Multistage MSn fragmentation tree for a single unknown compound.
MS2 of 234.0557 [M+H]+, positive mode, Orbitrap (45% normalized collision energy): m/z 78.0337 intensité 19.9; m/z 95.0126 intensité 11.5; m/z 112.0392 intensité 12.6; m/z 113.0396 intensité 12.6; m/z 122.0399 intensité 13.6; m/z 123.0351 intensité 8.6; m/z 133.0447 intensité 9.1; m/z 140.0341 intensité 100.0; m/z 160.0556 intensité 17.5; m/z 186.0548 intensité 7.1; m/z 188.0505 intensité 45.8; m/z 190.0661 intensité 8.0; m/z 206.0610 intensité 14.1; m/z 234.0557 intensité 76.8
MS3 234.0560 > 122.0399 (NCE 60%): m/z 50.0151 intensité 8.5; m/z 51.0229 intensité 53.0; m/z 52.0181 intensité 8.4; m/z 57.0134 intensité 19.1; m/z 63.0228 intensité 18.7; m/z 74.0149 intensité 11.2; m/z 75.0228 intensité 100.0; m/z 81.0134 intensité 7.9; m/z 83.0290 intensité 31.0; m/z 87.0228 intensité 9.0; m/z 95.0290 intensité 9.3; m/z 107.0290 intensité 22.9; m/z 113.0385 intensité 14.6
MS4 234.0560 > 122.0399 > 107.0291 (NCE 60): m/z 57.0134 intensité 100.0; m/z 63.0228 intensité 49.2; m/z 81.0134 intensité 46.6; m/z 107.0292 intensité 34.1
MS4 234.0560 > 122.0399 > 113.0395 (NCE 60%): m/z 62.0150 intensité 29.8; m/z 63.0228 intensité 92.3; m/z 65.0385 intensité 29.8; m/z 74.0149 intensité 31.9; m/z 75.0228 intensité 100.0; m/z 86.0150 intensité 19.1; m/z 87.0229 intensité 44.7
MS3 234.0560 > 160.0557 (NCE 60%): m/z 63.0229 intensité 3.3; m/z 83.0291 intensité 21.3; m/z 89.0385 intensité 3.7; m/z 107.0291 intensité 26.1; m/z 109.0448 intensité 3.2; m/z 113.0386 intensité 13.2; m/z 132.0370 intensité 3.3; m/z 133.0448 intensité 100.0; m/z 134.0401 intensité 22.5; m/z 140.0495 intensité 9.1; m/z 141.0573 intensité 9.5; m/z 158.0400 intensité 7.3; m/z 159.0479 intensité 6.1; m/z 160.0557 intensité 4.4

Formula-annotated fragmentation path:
C12H9FNO3+ -(C2H2O3)-> C10H7FN+
{"formula": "C12H8FNO3", "smiles": "O=C(O)c1ccc(=O)n(-c2cccc(F)c2)c1", "name": "1-(3-fluorophenyl)-6-oxo-1,6-dihydropyridine-3-carboxylic acid"}
